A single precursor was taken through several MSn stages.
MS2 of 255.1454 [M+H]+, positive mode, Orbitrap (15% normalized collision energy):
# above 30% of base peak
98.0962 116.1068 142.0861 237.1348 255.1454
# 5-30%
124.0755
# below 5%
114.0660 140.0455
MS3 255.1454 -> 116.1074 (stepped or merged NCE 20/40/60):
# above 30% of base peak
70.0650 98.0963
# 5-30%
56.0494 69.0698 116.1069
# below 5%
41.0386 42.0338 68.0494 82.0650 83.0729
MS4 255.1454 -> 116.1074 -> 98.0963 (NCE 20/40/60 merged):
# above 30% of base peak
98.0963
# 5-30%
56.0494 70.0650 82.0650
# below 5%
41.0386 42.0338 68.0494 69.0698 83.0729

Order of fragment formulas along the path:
C11H19N4O3+ -(C5H5N3O2)-> C6H14NO+ -(H2O)-> C6H12N+
Formula: C11H18N4O3
Smiles: Cc1nc(CNC(=O)N2CCCC(C)(O)C2)no1
